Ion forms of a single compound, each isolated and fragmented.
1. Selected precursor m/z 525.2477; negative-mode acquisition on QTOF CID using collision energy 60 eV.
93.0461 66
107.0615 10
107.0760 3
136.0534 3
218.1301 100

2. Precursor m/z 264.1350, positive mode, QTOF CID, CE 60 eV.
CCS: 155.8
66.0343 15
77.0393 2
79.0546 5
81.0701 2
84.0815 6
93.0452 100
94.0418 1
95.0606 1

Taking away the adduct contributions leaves 263.1275 from 525.2477 as [2M-H]-; 263.1277 from 264.1350 as [M+H]+.
Formula	C13H17N3O3
Fragments	from the [M+H]+ precursor, 93.0452 C5H5N2+, 84.0815 C5H10N+, 79.0546 C6H7+, 66.0343 C4H4N+
Name	2-[1-(3-methylpyrazine-2-carbonyl)piperidin-2-yl]acetic acid
Smiles	Cc1nccnc1C(=O)N1CCCCC1CC(=O)O
